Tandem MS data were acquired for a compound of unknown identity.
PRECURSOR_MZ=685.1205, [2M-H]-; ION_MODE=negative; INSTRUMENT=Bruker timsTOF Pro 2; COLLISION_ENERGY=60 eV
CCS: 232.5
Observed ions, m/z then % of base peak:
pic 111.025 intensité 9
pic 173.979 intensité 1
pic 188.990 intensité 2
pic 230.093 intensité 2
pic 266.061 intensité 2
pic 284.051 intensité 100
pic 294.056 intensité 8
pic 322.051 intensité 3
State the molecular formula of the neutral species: C13H14FN3O5S. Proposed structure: Cn1nccc1CNS(=O)(=O)c1ccc(OCC(=O)O)c(F)c1.
